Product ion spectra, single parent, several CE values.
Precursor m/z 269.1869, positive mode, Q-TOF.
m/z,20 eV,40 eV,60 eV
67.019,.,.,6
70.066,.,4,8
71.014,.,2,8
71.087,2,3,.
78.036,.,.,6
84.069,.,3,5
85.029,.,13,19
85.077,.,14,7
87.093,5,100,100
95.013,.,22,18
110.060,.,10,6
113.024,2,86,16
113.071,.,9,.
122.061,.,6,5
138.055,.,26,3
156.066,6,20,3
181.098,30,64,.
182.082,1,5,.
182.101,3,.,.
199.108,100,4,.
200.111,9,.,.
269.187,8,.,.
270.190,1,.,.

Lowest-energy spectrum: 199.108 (C9H15N2O3+) on top. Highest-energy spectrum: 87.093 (C4H11N2+) on top.
What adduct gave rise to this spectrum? [M+H]+
Composition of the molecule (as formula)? C14H24N2O3
Enter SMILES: C1CN(C(C)(C)CC)CCN1C(=O)C1CC1C(=O)O
Identify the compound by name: 2-[4-(2-methylbutan-2-yl)piperazine-1-carbonyl]cyclopropane-1-carboxylic acid
